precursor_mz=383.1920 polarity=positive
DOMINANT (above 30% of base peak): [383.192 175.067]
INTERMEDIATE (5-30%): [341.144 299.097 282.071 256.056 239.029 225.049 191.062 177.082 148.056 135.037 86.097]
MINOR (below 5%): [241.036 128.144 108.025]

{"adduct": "[M+H]+", "neutral_mass": "382.1839", "formula": "C18H27FN4O2S", "fragments": "341.144 C15H22FN4O2S+, 282.071 C12H13FN3O2S+, 175.067 C10H8FN2+", "groups": "tertiary amine, sulfonamide, benzene ring, pyrazole, aryl fluoride", "smiles": "CC(C)N(CCNS(=O)(=O)c1ccc(-n2cc(C)cn2)c(F)c1)C(C)C", "instrument": "Bruker timsTOF Pro 2", "collision_energy": "20/40/60 eV combined", "ccs": "194.3"}
